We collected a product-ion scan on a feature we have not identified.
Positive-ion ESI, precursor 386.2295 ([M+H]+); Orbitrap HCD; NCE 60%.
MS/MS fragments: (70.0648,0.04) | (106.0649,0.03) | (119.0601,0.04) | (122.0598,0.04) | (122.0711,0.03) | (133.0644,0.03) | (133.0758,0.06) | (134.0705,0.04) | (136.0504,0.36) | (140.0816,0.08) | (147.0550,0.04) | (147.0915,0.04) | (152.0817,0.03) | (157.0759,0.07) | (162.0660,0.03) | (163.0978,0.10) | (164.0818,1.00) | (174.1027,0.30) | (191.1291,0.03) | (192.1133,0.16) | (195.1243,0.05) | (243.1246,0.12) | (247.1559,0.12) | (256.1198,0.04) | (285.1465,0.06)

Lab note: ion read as [M+H]+, so M = 386.2295 - 1.0073 = 385.2222 Da.
We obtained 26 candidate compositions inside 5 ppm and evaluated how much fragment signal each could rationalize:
C19H27N7O2 -1.0 ppm, 97%
C18H31N3O6 +2.4 ppm, 70%
C16H28FN7O3 -4.0 ppm, 96%
C19H27N7O2 (-1.0 ppm, RDBE 10) gives the best fit to the product ions.
Annotated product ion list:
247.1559 C13H19N4O+, loss of C6H9N3O
243.1246 C13H15N4O+, loss of C6H13N3O
192.1133 C10H14N3O+, loss of C9H14N4O
174.1027 C10H12N3+, loss of C9H16N4O2
164.0818 C8H10N3O+, loss of C11H18N4O
163.0978 C8H11N4+, loss of C11H17N3O2
157.0759 C10H9N2+, loss of C9H19N5O2
140.0816 C6H10N3O+, loss of C13H18N4O
136.0504 C6H6N3O+, loss of C13H22N4O
The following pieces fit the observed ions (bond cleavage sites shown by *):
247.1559 *C1CCN(c2nc(C(=O)N(C)C)nc(C)c2C)C1
192.1133 *CCC(C*)Nc1nccc(OCC)n1
174.1027 *c1nc(C)c(C)c(N2CCC(*)C2)n1
163.0978 *c1ccnc(NC2CCN(*)C2)n1
Identified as CCOc1ccnc(NC2CCN(c3nc(C(=O)N(C)C)nc(C)c3C)C2)n1 (molecular formula C19H27N7O2).
The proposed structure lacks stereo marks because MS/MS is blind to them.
